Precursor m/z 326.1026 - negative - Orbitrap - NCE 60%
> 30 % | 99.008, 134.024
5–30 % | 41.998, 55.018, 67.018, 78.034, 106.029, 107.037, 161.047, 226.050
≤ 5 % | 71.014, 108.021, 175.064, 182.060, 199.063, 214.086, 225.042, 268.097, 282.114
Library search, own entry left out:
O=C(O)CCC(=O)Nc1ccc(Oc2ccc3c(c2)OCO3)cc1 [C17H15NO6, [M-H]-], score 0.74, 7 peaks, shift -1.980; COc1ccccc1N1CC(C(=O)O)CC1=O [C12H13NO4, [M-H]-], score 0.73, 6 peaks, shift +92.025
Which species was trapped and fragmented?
[M-H]-
Give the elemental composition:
C18H17NO5
Top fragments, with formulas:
226.050 C13H8NO3-, 161.047 C9H7NO2-, 134.024 C7H4NO2-, 107.037 C6H5NO-, 99.008 C4H3O3-, 67.018 C4H3O-, 55.018 C3H3O-, 41.998 CNO-
Diagnostic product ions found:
41.998 = cyanate
Molecule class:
Diphenylethers
Translate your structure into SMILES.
COc1ccccc1Oc1ccc(N2CC(C(=O)O)CC2=O)cc1
